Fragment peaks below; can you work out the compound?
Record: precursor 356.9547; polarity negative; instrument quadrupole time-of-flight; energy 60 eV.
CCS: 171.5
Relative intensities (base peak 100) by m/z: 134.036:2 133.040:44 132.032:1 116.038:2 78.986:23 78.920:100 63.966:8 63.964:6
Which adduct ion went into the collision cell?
[M-H]-
MONOISOTOPIC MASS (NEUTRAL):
357.9623
Exercise: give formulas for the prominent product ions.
133.040 C7H5N2O-, 78.986 CH3O2S-, 78.920 Br-, 63.964 O2S-
Peak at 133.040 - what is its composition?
C7H5N2O-
Any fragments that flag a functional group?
78.920 = bromide
Molecular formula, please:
C12H11BrN2O4S
Structure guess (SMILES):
c1ccc(NC(=O)c2ccc(Br)o2)c(NS(C)(=O)=O)c1
